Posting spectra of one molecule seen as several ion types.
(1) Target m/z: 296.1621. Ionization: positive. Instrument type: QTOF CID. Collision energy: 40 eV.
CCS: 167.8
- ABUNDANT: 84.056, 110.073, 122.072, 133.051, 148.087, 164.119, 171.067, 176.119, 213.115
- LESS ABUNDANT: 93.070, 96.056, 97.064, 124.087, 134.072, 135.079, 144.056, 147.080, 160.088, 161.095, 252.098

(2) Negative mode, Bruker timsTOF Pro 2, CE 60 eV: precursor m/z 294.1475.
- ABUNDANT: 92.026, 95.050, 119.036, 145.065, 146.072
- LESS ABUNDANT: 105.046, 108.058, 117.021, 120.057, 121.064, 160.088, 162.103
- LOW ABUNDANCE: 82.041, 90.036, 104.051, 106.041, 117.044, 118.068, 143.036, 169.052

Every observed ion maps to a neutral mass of 295.1548 from 296.1621 as [M+H]+; 295.1548 from 294.1475 as [M-H]-.
Which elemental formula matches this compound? C15H17N7. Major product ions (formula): from the [M+H]+ precursor, 171.067 C9H7N4+; 164.119 C9H14N3+; 133.051 C6H5N4+; 122.072 C6H8N3+; 84.056 C3H6N3+. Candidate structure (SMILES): C1CC1C1CN(c2ccnc(C#N)n2)CC1c1nc(C)n[nH]1.
